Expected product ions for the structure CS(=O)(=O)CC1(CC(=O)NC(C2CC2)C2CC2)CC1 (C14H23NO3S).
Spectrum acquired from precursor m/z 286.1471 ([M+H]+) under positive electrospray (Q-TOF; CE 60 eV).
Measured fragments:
strong (>30%): 67.0560 77.0397 79.0556 91.0555 93.0707 95.0865
medium (5-30%): 80.0632 81.0016 81.0383 92.0511 112.1135
weak (<5%): 115.0543
Collision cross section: 165.6
